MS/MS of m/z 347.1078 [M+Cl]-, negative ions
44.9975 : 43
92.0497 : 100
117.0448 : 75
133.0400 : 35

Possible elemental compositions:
C9H18F6N4O (-0.3 ppm), C17H17FN4O (-0.8 ppm), C9H19ClF2N8 (-1.7 ppm), C19H21ClN2 (-3.0 ppm), C12H26ClN2O3P (+4.6 ppm); 20 CHNOPSFCl formulas within 5 ppm
Deduce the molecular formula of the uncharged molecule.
C17H17FN4O
Candidate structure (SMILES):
Fc1ccc(OCCNc2nccn3nc(C4CC4)cc23)cc1
What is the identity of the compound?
2-cyclopropyl-N-[2-(4-fluorophenoxy)ethyl]pyrazolo[1,5-a]pyrazin-4-amine
MS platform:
Orbitrap ID-X
Energy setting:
60% (normalized)
